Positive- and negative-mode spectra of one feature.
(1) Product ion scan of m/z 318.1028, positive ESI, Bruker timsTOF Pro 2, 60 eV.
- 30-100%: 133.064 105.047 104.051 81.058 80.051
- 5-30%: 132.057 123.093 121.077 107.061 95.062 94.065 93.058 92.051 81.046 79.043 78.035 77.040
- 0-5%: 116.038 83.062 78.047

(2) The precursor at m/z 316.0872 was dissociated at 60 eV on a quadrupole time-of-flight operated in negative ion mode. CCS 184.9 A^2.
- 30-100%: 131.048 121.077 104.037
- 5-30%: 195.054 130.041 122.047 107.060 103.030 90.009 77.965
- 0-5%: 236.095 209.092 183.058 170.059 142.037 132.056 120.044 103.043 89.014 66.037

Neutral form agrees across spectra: 317.0955 from 318.1028 as [M+H]+; 317.0945 from 316.0872 as [M-H]-.
FORMULA: C14H15N5O2S
FRAGMENTS: from the [M-H]- precursor, 130.041 C7H4N3-, 121.077 C7H9N2-, 104.037 C6H4N2-, 103.030 C6H3N2-, 77.965 NO2S-
SMILES: Cn1nc(C2CC2)cc1S(=O)(=O)Nc1cccc2[nH]ncc12
